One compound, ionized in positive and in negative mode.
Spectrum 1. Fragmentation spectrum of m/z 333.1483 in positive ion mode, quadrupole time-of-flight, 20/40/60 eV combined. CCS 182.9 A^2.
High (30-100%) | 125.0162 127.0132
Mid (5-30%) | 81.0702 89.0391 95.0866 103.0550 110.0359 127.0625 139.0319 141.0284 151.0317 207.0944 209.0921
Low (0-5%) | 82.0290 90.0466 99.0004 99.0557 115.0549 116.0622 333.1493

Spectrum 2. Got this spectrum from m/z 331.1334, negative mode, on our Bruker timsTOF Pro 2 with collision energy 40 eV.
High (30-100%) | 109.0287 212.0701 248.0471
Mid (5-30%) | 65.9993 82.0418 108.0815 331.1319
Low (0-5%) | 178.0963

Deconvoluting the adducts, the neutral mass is 332.1410 from 333.1483 as [M+H]+; 332.1407 from 331.1334 as [M-H]-.
Formula	C17H21ClN4O
Fragments	from the [M-H]- precursor, 248.0471 C11H9ClN4O-, 212.0701 C11H8N4O-, 178.0963 C9H12N3O-, 108.0815 C7H10N-, 82.0418 C3H4N3-
Smiles	Cc1n[nH]nc1C(=O)NC(c1cccc(Cl)c1)C1CCCCC1
